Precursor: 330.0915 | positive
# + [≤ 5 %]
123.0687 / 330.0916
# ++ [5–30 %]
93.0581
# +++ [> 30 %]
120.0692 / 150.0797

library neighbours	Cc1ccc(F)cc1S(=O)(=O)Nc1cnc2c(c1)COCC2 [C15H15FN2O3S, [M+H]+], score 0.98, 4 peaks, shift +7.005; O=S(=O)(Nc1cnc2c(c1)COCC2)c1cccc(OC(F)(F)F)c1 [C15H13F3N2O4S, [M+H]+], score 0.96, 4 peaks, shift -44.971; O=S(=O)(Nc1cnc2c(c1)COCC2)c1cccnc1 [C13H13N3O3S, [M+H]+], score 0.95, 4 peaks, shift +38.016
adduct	[M+H]+
neutral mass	329.0834
candidate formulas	C13H16FN3O4S (-1.0 ppm), C16H15N3O3S (+2.5 ppm), C12H21ClFNO4S (-6.6 ppm); 72 CHNOPSFCl formulas within 10 ppm
formula	C16H15N3O3S
groups	nitrile, sulfonamide, benzene ring, pyridine
smiles	n1cc(NS(=O)(=O)c2cc(C#N)ccc2C)cc2c1CCOC2
instrument	Bruker timsTOF Pro 2
collision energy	40 eV
ccs	178.8
